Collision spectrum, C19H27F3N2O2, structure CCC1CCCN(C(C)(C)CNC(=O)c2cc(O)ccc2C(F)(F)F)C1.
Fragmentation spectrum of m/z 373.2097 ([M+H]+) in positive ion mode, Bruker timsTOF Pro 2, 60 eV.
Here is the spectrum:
#1 113.021		143
#2 114.129		107 <C7H16N+>
#3 133.027		71 <C6H4F3+>
#4 141.016		457
#5 161.022		709 <C7H4F3O+>
#6 169.010		190 <C8H3F2O2+>
#7 179.033		32
#8 189.017		1000 <C8H4F3O2+>
